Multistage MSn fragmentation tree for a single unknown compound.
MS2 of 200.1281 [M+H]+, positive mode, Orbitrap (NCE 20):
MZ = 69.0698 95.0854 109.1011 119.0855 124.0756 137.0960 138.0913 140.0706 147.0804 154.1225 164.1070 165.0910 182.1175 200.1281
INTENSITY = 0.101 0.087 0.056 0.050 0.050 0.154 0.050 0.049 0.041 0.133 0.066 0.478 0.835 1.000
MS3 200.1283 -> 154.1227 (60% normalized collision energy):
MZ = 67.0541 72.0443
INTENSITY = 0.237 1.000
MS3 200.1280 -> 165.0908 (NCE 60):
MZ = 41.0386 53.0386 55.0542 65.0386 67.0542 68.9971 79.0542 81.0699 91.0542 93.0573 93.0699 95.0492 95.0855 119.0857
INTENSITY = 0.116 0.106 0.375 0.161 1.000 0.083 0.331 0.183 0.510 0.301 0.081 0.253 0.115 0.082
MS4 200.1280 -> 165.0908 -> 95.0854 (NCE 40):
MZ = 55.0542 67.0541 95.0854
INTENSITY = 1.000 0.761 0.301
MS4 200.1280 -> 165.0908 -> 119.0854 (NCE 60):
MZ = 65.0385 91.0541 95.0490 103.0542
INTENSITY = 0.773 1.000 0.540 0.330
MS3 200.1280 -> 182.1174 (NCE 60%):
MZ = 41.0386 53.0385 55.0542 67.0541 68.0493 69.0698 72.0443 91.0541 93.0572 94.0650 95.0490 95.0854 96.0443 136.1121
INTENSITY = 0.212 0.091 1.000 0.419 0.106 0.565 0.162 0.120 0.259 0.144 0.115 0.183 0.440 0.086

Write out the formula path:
C10H18NO3+ -(CH2O2)-> C9H16NO+
C10H18NO3+ -(H5NO)-> C10H13O2+ -(C3H2O2)-> C7H11+
C10H18NO3+ -(H5NO)-> C10H13O2+ -(CH2O2)-> C9H11+
C10H18NO3+ -(H2O)-> C10H16NO2+
formula	C10H17NO3
smiles	C1(=O)CC(C(=O)O)CC(CC(C)C)N1
